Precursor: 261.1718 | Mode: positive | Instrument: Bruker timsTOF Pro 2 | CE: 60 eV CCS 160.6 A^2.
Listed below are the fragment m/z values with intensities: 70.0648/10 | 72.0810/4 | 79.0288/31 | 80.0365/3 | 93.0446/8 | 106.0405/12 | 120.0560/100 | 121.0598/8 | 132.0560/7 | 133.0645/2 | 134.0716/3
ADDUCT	[M+H]+
FORMULA	C14H20N4O
FRAGMENTS	134.0716 C7H8N3+; 132.0560 C7H6N3+; 120.0560 C6H6N3+; 72.0810 C4H10N+; 70.0648 C4H8N+
SMILES	CC1CN(Cc2cnc3ncccn23)C(C)(C)CO1
